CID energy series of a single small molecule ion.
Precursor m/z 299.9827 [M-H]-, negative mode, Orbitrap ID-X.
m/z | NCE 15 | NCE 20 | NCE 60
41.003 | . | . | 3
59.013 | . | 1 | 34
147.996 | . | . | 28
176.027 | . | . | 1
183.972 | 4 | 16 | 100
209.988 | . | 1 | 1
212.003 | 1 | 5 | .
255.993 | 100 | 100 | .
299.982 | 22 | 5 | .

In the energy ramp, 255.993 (C11H8Cl2NO2-) starts as the base peak and 183.972 (C8H4Cl2N-) ends as it.
Q: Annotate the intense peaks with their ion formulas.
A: 255.993 C11H8Cl2NO2-; 183.972 C8H4Cl2N-; 147.996 C8H3ClN-; 59.013 C2H3O2-
Q: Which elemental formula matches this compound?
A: C12H9Cl2NO4
Q: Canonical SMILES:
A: O=C(O)CCc1c(C(=O)O)[nH]c2cc(Cl)cc(Cl)c12
